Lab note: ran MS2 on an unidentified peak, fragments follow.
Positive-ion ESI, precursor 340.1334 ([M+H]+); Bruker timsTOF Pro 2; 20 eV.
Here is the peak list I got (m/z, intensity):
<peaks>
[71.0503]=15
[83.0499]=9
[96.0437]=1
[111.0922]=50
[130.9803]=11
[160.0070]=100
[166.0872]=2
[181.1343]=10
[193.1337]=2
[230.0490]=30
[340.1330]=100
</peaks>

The [M+H]+ assignment implies a neutral mass of 340.1334 - 1.0073 = 339.1261 Da.
formula_candidates=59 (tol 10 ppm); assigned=C15H21N3O4S; error=+2.5 ppm; rdbe=7
The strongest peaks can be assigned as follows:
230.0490 C9H12NO4S+, loss of C6H10N2
181.1343 C10H17N2O+, loss of C5H5NO3S
160.0070 C5H6NO3S+, loss of C10H16N2O
130.9803 C4H3O3S+, loss of C11H19N3O
111.0922 C6H11N2+, loss of C9H11NO4S
83.0499 C5H7O+, loss of C10H15N3O3S
71.0503 C4H7O+, loss of C11H15N3O3S
Hit: N-{[(2S,3R)-2-(1,3,5-trimethyl-1H-pyrazol-4-yl)oxolan-3-yl]methyl}furan-3-sulfonamide, C15H21N3O4S, c1(C)c(C2OCCC2CNS(=O)(=O)c2ccoc2)c(C)nn1C
